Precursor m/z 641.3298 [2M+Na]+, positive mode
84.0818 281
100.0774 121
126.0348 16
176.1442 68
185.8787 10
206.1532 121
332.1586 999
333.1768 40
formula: C15H23N3O4
fragments: 332.1586 C15H23N3NaO4+, 100.0774 C5H10NO+, 84.0818 C5H10N+
smiles: CC(C)C1CCOC1C(=O)N1CC(OCc2nc(C)no2)C1
instrument: Bruker timsTOF Pro 2
collision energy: 60 eV
ccs: 261.4
